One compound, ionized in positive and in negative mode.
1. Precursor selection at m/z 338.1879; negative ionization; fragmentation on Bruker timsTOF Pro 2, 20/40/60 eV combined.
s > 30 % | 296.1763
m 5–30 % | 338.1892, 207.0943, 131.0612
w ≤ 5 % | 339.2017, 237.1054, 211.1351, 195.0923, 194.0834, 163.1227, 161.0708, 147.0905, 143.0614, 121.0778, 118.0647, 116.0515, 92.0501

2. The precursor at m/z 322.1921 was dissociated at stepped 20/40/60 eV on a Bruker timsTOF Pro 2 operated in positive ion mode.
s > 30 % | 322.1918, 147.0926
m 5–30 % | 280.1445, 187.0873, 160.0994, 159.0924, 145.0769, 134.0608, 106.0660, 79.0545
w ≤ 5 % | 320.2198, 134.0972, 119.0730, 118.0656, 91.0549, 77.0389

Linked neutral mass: 339.1952 from 338.1879 as [M-H]-; 339.1954 from 322.1921 as [M+H-H2O]+
Which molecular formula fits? C20H25N3O2. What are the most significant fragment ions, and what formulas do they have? from the [M+H-H2O]+ precursor, 280.1445 C17H18N3O+; 159.0924 C10H11N2+; 147.0926 C9H11N2+; 145.0769 C9H9N2+; 106.0660 C7H8N+. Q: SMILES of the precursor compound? Cc1ccc(NC(C)=O)c(NCC(=O)N(c2ccccc2)C(C)C)c1.
